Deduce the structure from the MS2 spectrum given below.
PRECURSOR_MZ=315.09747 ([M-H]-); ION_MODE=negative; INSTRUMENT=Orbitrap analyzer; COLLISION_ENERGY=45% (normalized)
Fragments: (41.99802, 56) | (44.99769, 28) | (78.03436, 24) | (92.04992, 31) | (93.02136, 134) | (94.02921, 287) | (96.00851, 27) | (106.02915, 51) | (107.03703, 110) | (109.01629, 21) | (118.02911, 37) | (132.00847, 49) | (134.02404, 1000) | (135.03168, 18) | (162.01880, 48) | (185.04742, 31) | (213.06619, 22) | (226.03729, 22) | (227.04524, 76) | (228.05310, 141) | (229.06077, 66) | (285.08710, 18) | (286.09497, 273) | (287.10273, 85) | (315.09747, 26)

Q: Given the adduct [M-H]-, what is the neutral mass? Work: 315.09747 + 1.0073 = 316.1047 Da.
Exam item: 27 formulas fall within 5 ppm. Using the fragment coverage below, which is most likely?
C10H17N6O4P -0.5 ppm, 86%
C9H13FN8O4 +1.2 ppm, 86%
C14H18F2N2O2S -3.0 ppm, 99%
C16H16N2O5 -3.7 ppm, 100%
C12H12N8O3 +4.8 ppm, 86%
Most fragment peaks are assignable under C16H16N2O5, so it is kept (-3.7 ppm, RDBE 10).
Sub-formulas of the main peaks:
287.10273 C15H15N2O4-, loss of carbon monoxide (CO)
286.09497 C15H14N2O4-, loss of CHO
229.06077 C12H9N2O3-, loss of C4H6O2
228.05310 C12H8N2O3-, loss of C4H7O2
227.04524 C12H7N2O3-, loss of C4H8O2
134.02404 C7H4NO2-, loss of C9H11NO3
107.03703 C6H5NO-, loss of C10H10NO4
94.02921 C5H4NO-, loss of C11H11NO4
93.02136 C5H3NO-, loss of C11H12NO4
With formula C16H16N2O5, the structure that explains the spectrum is C1Oc2ccc(NC(=O)c3ccnc(OCCOC)c3)cc2O1.
